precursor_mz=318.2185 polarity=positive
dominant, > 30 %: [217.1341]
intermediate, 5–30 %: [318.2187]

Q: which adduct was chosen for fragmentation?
[M+H]+
Which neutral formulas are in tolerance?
C15H28FN3O3 (-0.8 ppm), C18H27N3O2 (+2.8 ppm), C17H32ClNO2 (-2.9 ppm), C13H28ClN7 (+5.5 ppm), C11H24FN9O (+7.7 ppm); 13 CHNOPSFCl formulas within 10 ppm
Q: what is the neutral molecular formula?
C18H27N3O2
Suggested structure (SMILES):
COC1CCN(C2CCCC2N(C)C(=O)c2cncc(C)c2)C1
Instrument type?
Bruker timsTOF Pro 2
Collision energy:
20 eV
Collision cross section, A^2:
180.0
